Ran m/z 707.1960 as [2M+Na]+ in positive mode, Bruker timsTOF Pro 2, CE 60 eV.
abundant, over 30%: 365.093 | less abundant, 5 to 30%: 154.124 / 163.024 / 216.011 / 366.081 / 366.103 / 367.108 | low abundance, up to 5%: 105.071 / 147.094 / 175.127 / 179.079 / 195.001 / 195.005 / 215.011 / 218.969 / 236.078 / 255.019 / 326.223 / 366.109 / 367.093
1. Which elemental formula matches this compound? C18H18N2O3S
2. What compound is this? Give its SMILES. c1cccc2c1N(C(=O)c1ccc(N3CCCS3(=O)=O)cc1)CC2
